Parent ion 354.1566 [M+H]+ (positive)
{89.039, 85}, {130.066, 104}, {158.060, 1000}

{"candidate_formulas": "C18H19N5O3 (+1.5 ppm), C13H19F4N5O2 (+5.2 ppm), C15H25F2NO4S (+5.9 ppm), C11H24FN7OS2 (+7.2 ppm), C15H29ClNO4P (-8.4 ppm); 53 CHNOPSFCl formulas within 10 ppm", "formula": "C18H19N5O3", "smiles": "Cn1c(C(=O)N2CC3COCC3(c3nnc(N)o3)C2)cc2ccccc21", "instrument": "Bruker timsTOF Pro 2", "collision_energy": "40 eV", "ccs": "250.4"}
